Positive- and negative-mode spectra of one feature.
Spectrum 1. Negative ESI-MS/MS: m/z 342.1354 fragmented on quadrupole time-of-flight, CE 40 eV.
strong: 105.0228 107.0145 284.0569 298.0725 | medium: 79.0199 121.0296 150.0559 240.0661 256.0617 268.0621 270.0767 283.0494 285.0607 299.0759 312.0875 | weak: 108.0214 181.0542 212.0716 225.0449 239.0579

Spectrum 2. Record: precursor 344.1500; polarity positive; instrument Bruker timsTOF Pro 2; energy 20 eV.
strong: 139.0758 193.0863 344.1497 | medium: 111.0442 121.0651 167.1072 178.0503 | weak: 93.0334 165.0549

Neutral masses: 343.1427 from 342.1354 as [M-H]-, 343.1427 from 344.1500 as [M+H]+.
Which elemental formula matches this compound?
C19H21NO5
Label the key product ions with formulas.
from the [M-H]- precursor, 312.0875 C17H14NO5-, 298.0725 C16H12NO5-, 284.0569 C15H10NO5-, 121.0296 C7H5O2-, 105.0228 C6H3NO-
Tentative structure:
CCOc1ccc(C(=O)Nc2ccc(C(=O)OC)cc2)cc1OCC
Identity:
methyl 4-(3,4-diethoxybenzamido)benzoate
